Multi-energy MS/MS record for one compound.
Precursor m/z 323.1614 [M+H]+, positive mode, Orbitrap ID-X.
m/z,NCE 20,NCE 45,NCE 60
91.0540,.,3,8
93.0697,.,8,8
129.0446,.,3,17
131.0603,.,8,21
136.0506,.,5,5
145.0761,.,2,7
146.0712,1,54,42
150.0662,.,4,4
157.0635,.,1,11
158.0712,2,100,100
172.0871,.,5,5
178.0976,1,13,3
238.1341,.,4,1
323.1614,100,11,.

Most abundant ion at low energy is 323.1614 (C17H19N6O+); at high energy it is 158.0712 (C9H8N3+).
Annotated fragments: 178.0976 C9H12N3O+; 158.0712 C9H8N3+; 157.0635 C9H7N3+; 146.0712 C8H8N3+; 131.0603 C8H7N2+; 129.0446 C8H5N2+. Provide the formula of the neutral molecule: C17H18N6O. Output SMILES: O=c1[nH]nc(C2C(C3CC3)CCN2c2ncnc3ccccc23)[nH]1.
